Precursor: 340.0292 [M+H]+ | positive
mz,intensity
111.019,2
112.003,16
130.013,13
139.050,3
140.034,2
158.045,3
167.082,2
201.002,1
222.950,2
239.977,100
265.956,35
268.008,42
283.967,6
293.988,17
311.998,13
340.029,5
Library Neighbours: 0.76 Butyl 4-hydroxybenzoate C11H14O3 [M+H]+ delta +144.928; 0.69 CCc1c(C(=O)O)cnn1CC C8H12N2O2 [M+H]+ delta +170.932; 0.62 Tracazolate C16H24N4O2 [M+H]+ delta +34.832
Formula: C13H14BrN3O3
Precursor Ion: C13H15BrN3O3+
Smiles: CCOc1nc(C(=O)N(CC)c2ccc(Br)cn2)co1
Name: N-(5-bromopyridin-2-yl)-2-ethoxy-N-ethyl-1,3-oxazole-4-carboxamide
Instrument: Orbitrap ID-X
Collision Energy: NCE 30%
